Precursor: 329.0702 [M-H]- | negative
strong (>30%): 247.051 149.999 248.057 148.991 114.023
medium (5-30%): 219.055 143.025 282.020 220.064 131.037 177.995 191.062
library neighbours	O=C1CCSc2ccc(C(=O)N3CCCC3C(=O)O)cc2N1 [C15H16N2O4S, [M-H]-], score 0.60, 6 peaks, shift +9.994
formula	C17H15ClN2O3
precursor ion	C17H14ClN2O3-
groups	alcohol, benzene ring, pyrimidine, aryl chloride
smiles	O=c1[nH]c(Cc2ccc(OCCO)cc2)nc2ccc(Cl)cc12
instrument	Bruker timsTOF Pro 2
collision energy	60 eV
ccs	185.2
